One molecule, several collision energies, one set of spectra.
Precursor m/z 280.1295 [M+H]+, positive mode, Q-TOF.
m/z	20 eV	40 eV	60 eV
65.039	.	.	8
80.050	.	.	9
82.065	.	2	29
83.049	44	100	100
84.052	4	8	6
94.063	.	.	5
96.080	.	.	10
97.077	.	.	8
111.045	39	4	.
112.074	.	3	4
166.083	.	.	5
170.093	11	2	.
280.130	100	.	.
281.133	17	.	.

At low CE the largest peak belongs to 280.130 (C13H18N3O4+); by high CE, 83.049 (C5H7O+) is largest.
1. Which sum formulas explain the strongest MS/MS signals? 170.093 C7H12N3O2+; 111.045 C6H7O2+; 83.049 C5H7O+; 82.065 C5H8N+
2. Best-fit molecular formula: C13H17N3O4
3. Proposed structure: C1CN(C(=O)C23CC(CO2)C3)CCC1c1n[nH]c(=O)o1
